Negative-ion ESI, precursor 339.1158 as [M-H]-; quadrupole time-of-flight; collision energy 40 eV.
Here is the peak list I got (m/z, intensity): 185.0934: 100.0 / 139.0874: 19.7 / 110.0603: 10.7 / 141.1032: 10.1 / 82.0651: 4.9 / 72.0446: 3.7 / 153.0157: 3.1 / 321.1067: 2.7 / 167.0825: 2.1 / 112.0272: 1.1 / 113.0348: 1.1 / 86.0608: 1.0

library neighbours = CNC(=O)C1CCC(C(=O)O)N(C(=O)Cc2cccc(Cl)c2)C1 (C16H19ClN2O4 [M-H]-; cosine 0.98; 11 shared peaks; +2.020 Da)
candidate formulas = C16H18F2N2O4 (-1.1 ppm), C17H19F3N2S (+2.9 ppm), C14H26ClFN2S2 (+6.1 ppm), C14H20N4O4S (+7.5 ppm); 71 CHNOPSFCl formulas within 10 ppm
formula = C16H18F2N2O4
fragments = 185.0934 C8H13N2O3-; 139.0874 C7H11N2O-; 110.0603 C6H8NO-
smiles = O=C(O)C1CCC(C(=O)NC)CN1C(=O)Cc1cccc(F)c1F
name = (2S,5S)-1-[2-(2,3-difluorophenyl)acetyl]-5-(methylcarbamoyl)piperidine-2-carboxylic acid
